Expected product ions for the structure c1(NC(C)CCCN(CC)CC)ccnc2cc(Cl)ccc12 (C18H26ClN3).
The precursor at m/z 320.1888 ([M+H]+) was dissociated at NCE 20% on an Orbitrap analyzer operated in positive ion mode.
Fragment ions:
ABUNDANT, over 30% at m/z 142.1589 [C9H20N+],247.0993 [C14H16ClN2+],320.1884 [C18H27ClN3+].
LOW ABUNDANCE, up to 5% at m/z 164.0261 [C9H7ClN+].
